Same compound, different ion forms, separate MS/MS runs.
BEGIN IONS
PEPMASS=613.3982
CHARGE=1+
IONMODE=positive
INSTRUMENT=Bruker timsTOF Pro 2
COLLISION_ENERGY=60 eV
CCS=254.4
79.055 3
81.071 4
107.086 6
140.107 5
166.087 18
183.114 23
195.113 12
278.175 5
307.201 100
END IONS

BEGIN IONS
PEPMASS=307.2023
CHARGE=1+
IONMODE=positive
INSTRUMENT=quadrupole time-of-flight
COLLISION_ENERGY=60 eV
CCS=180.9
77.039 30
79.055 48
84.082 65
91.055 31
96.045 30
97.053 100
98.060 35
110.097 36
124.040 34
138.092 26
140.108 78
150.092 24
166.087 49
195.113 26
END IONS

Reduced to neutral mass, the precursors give 306.1955 from 613.3982 as [2M+H]+, 306.1950 from 307.2023 as [M+H]+.
Proposed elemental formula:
C17H26N2O3
Major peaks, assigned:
from the [2M+H]+ precursor, 307.201 C17H27N2O3+, 195.113 C10H15N2O2+, 183.114 C9H15N2O2+, 166.087 C9H12NO2+, 107.086 C8H11+
Which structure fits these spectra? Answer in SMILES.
Cc1nc(CC(C)C)oc1C(=O)N1CCC(O)C12CCCC2
